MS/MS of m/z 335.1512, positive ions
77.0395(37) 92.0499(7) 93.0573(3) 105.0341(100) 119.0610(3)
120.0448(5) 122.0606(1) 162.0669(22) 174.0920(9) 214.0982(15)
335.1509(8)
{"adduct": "[M+H]+", "candidate_formulas": "C8H21ClF2N8O2 (-1.4 ppm), C19H18N4O2 (+2.8 ppm), C12H15FN10O (+7.5 ppm); 55 CHNOPSFCl formulas within 10 ppm", "formula": "C19H18N4O2", "fragments": "162.0669 C8H8N3O+; 105.0341 C7H5O+; 77.0395 C6H5+", "groups": "amide; benzene ring; pyridine", "smiles": "Cc1ccc(-c2nc(C3(NC(=O)c4ccccc4)CCC3)no2)cn1", "instrument": "Bruker timsTOF Pro 2", "collision_energy": "stepped 20/40/60 eV", "ccs": "183.0"}
